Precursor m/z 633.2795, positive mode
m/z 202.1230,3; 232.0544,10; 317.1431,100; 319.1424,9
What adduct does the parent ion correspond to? [2M+H]+
Candidate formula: C16H20N4OS
Fragmentation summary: 317.1431 C16H21N4OS+, 232.0544 C11H10N3OS+, 202.1230 C13H16NO+
Library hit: 3-methyl-N-{[3-(piperidine-1-carbonyl)phenyl]methyl}-1,2,4-thiadiazol-5-amine
Give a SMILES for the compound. Cc1nsc(NCc2cccc(C(=O)N3CCCCC3)c2)n1
Instrument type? Bruker timsTOF Pro 2
CE: 40 eV
CCS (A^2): 230.8
